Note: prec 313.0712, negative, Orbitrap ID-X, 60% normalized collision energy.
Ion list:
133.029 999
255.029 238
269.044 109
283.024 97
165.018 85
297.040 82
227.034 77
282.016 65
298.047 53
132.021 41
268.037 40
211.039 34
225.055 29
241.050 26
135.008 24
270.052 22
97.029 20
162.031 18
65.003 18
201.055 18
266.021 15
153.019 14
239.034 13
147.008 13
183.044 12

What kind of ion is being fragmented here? [M-H]-. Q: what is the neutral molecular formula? C17H14O6. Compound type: Phenylpropanoids and polyketides / Flavonoids. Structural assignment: COc1cc(OC)c2c(=O)cc(-c3ccc(O)c(O)c3)oc2c1. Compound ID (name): 5,7-Dimethoxyluteolin.
